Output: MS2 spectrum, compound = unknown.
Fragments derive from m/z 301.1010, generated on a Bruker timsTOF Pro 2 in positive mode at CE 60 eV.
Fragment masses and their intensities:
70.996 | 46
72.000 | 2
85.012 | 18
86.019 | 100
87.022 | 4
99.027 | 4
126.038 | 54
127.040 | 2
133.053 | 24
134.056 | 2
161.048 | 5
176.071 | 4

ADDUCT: [M+H]+
FORMULA: C16H16N2O2S
SMILES: COc1ccc2c(OCc3nc(C)c(C)s3)ccnc2c1
